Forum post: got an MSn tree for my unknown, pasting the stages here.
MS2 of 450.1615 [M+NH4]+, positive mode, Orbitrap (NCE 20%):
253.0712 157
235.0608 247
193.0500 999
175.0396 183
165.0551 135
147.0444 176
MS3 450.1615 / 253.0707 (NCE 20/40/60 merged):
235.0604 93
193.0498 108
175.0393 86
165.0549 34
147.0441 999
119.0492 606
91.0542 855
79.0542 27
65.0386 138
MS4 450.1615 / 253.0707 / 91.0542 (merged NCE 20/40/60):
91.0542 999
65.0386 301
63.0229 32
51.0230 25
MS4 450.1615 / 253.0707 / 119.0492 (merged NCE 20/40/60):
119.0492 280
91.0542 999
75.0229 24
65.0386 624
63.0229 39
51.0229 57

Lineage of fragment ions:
C18H28NO12+, minus C6H15NO6 gives C12H13O6+, minus C5H6O6 gives C7H7+
C18H28NO12+, minus C6H15NO6 gives C12H13O6+, minus C4H6O5 gives C8H7O+
1. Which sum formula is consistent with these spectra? C18H24O12
2. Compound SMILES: C1(OC2OC(CO)C(O)C(O)C2O)OC=C(C(=O)O)C2C(O)C=C(COC(C)=O)C12
3. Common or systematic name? Asperulosidic acid
